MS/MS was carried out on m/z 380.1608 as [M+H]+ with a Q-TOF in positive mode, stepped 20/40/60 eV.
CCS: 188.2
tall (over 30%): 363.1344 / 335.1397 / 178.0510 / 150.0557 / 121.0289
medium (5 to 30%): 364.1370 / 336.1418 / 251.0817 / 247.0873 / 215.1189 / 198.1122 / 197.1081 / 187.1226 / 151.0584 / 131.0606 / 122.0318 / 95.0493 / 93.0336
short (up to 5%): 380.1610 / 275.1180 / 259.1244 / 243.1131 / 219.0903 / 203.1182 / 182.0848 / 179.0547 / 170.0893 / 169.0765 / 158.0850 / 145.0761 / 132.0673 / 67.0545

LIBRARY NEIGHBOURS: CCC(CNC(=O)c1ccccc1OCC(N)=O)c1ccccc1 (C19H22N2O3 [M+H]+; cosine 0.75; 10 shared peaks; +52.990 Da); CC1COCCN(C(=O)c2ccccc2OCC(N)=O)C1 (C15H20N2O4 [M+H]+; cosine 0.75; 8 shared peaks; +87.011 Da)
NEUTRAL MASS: 379.1532
FORMULA: C21H21N3O4
FRAGMENTS: 363.1344 C21H19N2O4+, 335.1397 C20H19N2O3+, 178.0510 C9H8NO3+, 150.0557 C8H8NO2+, 121.0289 C7H5O2+
SMILES: NC(=O)c1ccccc1OCC(=O)N1c2ccccc2NC(=O)C12CCCC2
